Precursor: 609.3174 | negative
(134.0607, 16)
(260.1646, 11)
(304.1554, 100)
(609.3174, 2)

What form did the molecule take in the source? [2M-H]-
Assigned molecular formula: C17H23NO4
Major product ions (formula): 304.1554 C17H22NO4-; 260.1646 C16H22NO2-; 134.0607 C8H8NO-
Functional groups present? carboxylic acid; amide; benzene ring
Which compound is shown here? 4-methyl-3-{[(1r,3r)-3-(tert-butoxy)cyclobutyl]carbamoyl}benzoic acid
Annotated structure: Cc1ccc(C(=O)O)cc1C(=O)NC1CC(OC(C)(C)C)C1
MS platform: Bruker timsTOF Pro 2
Collision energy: stepped 20/40/60 eV
CCS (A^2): 269.1
